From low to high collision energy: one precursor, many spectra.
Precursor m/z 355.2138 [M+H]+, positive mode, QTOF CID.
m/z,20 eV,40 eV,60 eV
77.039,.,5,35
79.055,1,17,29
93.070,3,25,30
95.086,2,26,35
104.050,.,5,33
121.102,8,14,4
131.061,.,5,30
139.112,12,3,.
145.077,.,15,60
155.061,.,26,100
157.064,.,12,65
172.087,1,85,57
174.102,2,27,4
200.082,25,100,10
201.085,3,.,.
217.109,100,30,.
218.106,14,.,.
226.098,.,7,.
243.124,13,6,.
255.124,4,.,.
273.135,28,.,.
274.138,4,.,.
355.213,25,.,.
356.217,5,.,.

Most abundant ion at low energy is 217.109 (C11H13N4O+); at high energy it is 155.061 (C10H7N2+).
1. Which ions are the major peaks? 273.135 C14H17N4O2+, 243.124 C13H15N4O+, 218.106 C12H14N2O2+, 217.109 C11H13N4O+, 200.082 C11H10N3O+, 174.102 C10H12N3+, 172.087 C10H10N3+, 157.064 C11H9O+
2. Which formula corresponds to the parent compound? C20H26N4O2
3. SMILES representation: Cn1cc(Nc2cccc(C(=O)NC3CCOC4(CCCC4)C3)c2)cn1
4. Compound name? 3-[(1-methyl-1H-pyrazol-4-yl)amino]-N-{6-oxaspiro[4.5]decan-9-yl}benzamide
